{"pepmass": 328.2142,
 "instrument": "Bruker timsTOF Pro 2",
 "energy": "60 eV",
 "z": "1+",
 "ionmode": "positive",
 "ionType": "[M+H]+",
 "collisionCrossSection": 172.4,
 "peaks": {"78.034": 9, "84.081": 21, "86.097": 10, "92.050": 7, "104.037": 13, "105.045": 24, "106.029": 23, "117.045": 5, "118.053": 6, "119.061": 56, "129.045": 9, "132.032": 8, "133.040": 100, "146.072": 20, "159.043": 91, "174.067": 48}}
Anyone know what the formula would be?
C18H25N5O
Assign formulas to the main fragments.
174.067 C9H8N3O+, 159.043 C8H5N3O+, 146.072 C8H8N3+, 133.040 C7H5N2O+, 119.061 C7H7N2+, 106.029 C6H4NO+, 105.045 C6H5N2+, 84.081 C5H10N+
Propose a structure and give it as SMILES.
CC1CN(C(=O)c2c[nH]cc2-c2cnn(C)c2)CCN(C2CC2)C1
